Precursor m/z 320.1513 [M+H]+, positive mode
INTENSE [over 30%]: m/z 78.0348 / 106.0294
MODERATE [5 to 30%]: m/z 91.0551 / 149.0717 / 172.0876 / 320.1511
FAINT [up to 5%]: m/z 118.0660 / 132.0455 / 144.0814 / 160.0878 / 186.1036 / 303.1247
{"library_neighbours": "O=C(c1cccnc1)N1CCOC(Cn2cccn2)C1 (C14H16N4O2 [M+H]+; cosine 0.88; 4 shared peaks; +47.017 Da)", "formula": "C18H17N5O", "fragments": "172.0876 C10H10N3+; 106.0294 C6H4NO+; 78.0348 C5H4N+", "diagnostic_ions": "91.0551 = benzyl/tropylium", "smiles": "O=C(c1cccnc1)N1CCn2c(Cc3ccccc3)nnc2C1", "instrument": "Bruker timsTOF Pro 2", "collision_energy": "40 eV"}
